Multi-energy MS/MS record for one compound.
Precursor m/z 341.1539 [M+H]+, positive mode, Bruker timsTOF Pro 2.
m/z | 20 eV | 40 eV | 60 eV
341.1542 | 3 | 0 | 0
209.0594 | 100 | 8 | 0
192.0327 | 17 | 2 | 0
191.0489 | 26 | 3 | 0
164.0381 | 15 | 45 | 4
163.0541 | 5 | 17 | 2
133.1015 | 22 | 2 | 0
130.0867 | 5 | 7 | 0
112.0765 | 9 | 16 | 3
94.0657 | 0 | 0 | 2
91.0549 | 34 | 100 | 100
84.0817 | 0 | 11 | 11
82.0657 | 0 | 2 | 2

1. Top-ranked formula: C16H24N2O4S
2. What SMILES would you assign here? CCCC(NS(=O)(=O)N1CCC(C(=O)O)CC1)c1ccccc1
